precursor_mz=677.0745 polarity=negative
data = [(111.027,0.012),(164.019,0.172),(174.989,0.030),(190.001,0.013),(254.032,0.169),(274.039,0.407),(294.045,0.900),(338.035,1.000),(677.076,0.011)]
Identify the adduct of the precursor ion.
[2M-H]-
Monoisotopic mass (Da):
339.0411
Give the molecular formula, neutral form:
C12H15F2NO4S2
Main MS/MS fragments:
164.019 C5H7FNO2S-
Assigned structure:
Cc1cc(C)c(S(=O)(=O)N2CCC(F)(F)C(C(=O)O)C2)s1
MS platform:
Bruker timsTOF Pro 2
Collision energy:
20/40/60 eV combined
CCS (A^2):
225.6
